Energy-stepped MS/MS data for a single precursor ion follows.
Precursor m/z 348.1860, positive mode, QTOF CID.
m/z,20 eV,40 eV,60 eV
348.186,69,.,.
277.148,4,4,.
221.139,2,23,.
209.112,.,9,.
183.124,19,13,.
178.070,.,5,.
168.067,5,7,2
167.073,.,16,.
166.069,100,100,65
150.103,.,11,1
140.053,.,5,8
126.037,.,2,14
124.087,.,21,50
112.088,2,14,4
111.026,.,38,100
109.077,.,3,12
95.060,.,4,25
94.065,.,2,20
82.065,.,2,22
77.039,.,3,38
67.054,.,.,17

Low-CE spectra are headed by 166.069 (C9H12NS+); high-CE spectra are headed by 111.026 (C6H7S+).
ADDUCT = [M+H]+
FRAGMENTS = 221.139 C11H17N4O+, 183.124 C8H15N4O+, 166.069 C9H12NS+, 126.037 C6H8NS+, 124.087 C6H10N3+, 112.088 C5H10N3+, 111.026 C6H7S+, 109.077 C6H9N2+
FORMULA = C17H25N5OS
NAME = N-(3,5-dimethyl-1H-pyrazol-4-yl)-2-[(2-ethyl-4,5,6,7-tetrahydro-1,3-benzothiazol-7-yl)(methyl)amino]acetamide
SMILES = CCc1nc2c(s1)C(N(C)CC(=O)Nc1c(C)n[nH]c1C)CCC2
